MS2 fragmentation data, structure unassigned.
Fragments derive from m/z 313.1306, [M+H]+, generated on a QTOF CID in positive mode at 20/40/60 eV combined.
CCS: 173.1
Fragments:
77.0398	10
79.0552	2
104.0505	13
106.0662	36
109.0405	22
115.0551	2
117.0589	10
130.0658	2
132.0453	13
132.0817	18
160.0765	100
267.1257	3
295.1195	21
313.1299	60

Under [M+H]+, neutral M equals 313.1306 - 1.0073 = 312.1233 Da.
Accurate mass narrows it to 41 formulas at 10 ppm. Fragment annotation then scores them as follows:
C13H17FN4O4 -0.2 ppm, 100%
C9H16N10OS +1.3 ppm, 99%
C16H16N4O3 +3.5 ppm, 100%
C10H17N8O2P +6.8 ppm, 100%
C9H13FN10O2 +8.4 ppm, 100%
Coverage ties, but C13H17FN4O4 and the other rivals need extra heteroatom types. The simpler C16H16N4O3 is right (+3.5 ppm; RDBE 11).
Here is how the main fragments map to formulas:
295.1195 C16H15N4O2+, loss of water (H2O)
160.0765 C10H10NO+, loss of C6H7N3O2
132.0817 C9H10N+, loss of C7H7N3O3
132.0453 C8H6NO+, loss of C8H11N3O2
117.0589 C8H7N+, loss of C8H10N3O3
109.0405 C5H5N2O+, loss of C11H12N2O2
106.0662 C7H8N+, loss of C9H9N3O3
104.0505 C7H6N+, loss of C9H11N3O3
77.0398 C6H5+, loss of C10H12N4O3; phenyl
Proposed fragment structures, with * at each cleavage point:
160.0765 *C1CCN(c2ccccc2)C1=O
132.0453 *CN(C(*)=O)c1ccccc1
117.0589 *CCN(*)c1ccccc1
109.0405 *c1cncc(OC)n1
Identified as COc1cncc(C(=O)NC2CCN(c3ccccc3)C2=O)n1 (molecular formula C16H16N4O3).
